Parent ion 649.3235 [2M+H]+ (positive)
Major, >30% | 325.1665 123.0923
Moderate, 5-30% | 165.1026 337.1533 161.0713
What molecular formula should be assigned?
C18H20N4O2
Key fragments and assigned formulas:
325.1665 C18H21N4O2+; 161.0713 C9H9N2O+; 123.0923 C7H11N2+
Functional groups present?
benzene ring, pyrazole
Q: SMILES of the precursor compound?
Cc1n[nH]c(C)c1C(C)Cc1nc(-c2ccc3c(c2)CCO3)no1
Instrument:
Bruker timsTOF Pro 2
CE:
stepped 20/40/60 eV
Collision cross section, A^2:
239.3
